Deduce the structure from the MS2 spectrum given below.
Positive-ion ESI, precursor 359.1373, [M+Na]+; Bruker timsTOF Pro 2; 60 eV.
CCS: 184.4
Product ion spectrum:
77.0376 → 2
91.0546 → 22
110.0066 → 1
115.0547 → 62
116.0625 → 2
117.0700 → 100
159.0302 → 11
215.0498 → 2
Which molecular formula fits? C20H20N2O3
What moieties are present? ester, amide, methoxy, benzene ring, pyridine
Propose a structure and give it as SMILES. COC(=O)c1cccc(C(=O)N(C2CC2)C2CCc3ccccc32)n1
